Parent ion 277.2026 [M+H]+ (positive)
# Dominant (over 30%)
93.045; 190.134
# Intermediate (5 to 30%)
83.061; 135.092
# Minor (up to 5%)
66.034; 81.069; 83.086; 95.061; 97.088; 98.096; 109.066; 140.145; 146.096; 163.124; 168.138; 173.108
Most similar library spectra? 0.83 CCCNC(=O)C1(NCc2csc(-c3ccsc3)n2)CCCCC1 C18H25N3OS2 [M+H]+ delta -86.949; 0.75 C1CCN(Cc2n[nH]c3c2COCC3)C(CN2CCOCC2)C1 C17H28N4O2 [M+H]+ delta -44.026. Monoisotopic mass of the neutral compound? 276.1950. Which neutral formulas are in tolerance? C15H24N4O (+1.1 ppm), C15H32S2 (+2.8 ppm), C13H29N2O2P (-4.9 ppm), C14H28O5 (+6.0 ppm); 7 CHNOPSFCl formulas within 10 ppm. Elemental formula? C15H24N4O. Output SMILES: CCCNC(=O)C1(NCc2cncnc2)CCCCC1. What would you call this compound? N-propyl-1-{[(pyrimidin-5-yl)methyl]amino}cyclohexane-1-carboxamide. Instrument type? Bruker timsTOF Pro 2. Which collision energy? 40 eV. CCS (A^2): 171.4.
